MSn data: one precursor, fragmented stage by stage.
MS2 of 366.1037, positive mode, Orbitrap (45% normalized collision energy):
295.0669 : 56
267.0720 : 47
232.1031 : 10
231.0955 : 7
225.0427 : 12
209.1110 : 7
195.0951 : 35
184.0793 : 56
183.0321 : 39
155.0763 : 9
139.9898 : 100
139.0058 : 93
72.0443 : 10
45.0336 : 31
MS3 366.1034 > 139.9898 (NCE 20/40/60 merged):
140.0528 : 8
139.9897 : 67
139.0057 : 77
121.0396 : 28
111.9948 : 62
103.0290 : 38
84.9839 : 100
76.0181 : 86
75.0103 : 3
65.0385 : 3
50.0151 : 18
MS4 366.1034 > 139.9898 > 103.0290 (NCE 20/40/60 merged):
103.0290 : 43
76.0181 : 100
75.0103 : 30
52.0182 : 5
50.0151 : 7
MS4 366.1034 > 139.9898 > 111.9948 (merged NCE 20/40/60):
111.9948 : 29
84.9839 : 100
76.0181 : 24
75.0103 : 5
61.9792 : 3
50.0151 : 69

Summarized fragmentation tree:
C17H21ClN3O2S+ -(C11H18N2OS)-> C6H3ClNO+ -(CO)-> C5H3ClN+
Adduct: [M+H]+
Formula: C17H20ClN3O2S
Smiles: CC(C)(C)c1csc(C2CN(C(=O)c3ccncc3Cl)CCO2)n1
